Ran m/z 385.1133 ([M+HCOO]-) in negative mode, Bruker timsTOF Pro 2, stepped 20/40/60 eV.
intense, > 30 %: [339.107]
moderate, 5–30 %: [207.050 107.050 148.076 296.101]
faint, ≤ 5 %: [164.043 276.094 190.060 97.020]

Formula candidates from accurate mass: C11H21ClN4O6 (+0.4 ppm), C15H15F3N4O2 (+1.1 ppm), C11H20F4O7 (+1.7 ppm), C12H19ClF6N2 (+2.9 ppm); 78 CHNOPSFCl formulas within 10 ppm
Anyone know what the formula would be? C15H15F3N4O2
Proposed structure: O=C(Nc1cnn(CC(F)(F)F)c1)NC1COc2ccccc2C1
